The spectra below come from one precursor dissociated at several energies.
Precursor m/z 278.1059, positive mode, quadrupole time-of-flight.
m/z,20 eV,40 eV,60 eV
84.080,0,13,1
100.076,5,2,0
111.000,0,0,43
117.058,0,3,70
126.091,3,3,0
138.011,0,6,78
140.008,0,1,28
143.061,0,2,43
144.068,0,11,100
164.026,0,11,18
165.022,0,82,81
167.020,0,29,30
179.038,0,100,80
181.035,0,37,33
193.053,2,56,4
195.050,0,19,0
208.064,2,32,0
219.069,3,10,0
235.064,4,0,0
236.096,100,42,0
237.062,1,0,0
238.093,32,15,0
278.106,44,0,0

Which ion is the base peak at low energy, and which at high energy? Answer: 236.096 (C12H15ClN3+) and 144.068 (C9H8N2+), respectively.
{"adduct": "[M+H]+", "fragments": "236.096 C12H15ClN3+, 208.064 C10H11ClN3+, 193.053 C10H10ClN2+, 179.038 C9H8ClN2+, 165.022 C8H6ClN2+, 164.026 C9H7ClN+, 144.068 C9H8N2+, 143.061 C9H7N2+", "formula": "C14H16ClN3O", "smiles": "c1(N2CCCN(C(C)=O)CC2)cc(Cl)ccc1C#N"}
